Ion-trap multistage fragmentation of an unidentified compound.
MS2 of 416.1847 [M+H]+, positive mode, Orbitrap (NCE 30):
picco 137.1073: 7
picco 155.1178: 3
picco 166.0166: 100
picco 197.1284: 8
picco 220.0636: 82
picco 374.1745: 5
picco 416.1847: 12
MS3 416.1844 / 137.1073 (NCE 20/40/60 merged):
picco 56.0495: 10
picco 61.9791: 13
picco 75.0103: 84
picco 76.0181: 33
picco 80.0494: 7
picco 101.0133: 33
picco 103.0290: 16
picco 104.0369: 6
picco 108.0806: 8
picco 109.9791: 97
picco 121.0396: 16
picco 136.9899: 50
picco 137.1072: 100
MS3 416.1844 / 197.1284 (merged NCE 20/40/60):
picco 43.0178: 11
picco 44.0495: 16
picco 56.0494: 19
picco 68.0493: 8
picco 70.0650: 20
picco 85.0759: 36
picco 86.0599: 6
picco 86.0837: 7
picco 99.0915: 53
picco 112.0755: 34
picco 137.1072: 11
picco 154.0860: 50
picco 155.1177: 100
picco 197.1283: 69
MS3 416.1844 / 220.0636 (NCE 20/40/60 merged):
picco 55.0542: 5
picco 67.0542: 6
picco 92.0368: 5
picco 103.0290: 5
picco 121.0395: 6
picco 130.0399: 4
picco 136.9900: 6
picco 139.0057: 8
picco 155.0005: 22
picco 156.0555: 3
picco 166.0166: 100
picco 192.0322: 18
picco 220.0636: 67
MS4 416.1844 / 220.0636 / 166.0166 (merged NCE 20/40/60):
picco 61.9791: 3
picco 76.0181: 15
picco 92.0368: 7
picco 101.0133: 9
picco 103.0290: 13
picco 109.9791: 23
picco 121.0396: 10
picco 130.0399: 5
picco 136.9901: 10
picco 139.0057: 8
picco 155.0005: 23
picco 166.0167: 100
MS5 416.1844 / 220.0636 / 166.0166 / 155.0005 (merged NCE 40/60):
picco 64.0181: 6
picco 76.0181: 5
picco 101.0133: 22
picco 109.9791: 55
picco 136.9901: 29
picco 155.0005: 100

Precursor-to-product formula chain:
C21H27ClN5O2+, minus C13H14ClN3O2 gives C8H13N2+
C21H27ClN5O2+, minus C11H10ClN3 gives C10H17N2O2+
C21H27ClN5O2+, minus C10H16N2O2 gives C11H11ClN3+, minus C4H6 gives C7H5ClN3+
{"formula": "C21H26ClN5O2", "smiles": "CC(=O)N1CCN(CC#CCOC2CCN(c3ncc(C#N)cc3Cl)CC2)CC1"}
